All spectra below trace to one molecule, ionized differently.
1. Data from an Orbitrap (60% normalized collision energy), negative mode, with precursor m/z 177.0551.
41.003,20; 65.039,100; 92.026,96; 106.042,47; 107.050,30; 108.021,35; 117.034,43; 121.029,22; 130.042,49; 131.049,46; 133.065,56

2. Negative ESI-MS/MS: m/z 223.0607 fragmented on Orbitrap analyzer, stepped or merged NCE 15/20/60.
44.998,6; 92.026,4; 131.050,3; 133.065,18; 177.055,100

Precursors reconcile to 178.0624 from 177.0551 as [M-H]-, 178.0625 from 223.0607 as [M+HCOO]-.
- Molecular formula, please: C10H10O3
- Annotate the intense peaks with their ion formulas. from the [M-H]- precursor, 133.065 C9H9O-, 130.042 C9H6O-, 106.042 C7H6O-, 92.026 C6H4O-, 65.039 C5H5-
- Structure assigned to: 2-(3-hydroxyphenyl)cyclopropane-1-carboxylic acid
- Give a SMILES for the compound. O=C(O)C1CC1c1cccc(O)c1
